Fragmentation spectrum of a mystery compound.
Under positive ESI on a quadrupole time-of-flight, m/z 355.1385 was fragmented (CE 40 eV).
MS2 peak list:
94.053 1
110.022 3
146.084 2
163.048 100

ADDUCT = [M+H]+
FORMULA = C16H17F3N4O2
RDBE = 9
GROUPS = aniline nitrogen, carbamate, benzene ring, pyrazole, trifluoromethyl
SMILES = Cc1c(NCc2ccn(CC(F)(F)F)n2)cccc1N1CCOC1=O
